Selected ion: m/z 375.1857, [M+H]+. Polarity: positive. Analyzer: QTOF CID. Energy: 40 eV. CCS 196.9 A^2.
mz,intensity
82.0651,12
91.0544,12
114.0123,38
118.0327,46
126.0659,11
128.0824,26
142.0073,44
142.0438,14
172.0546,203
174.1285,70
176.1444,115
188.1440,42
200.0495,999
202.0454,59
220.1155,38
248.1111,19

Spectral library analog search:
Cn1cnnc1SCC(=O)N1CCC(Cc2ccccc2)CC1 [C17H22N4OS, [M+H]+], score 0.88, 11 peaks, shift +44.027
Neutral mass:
374.1776
Formulas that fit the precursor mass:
C11H28ClFN8OS (+1.3 ppm), C19H32ClO3P (+1.8 ppm), C19H26N4O2S (+2.1 ppm), C16H24F6N2O (-2.3 ppm), C13H31N2O8P (-9.0 ppm); 78 CHNOPSFCl formulas within 10 ppm
Best-fit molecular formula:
C19H26N4O2S
In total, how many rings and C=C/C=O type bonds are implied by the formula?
9
Functional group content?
amide; methoxy; thioether; benzene ring; piperidine
Connectivity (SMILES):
C1CC(Cc2ccccc2)CCN1C(=O)CSc1nncn1CCOC
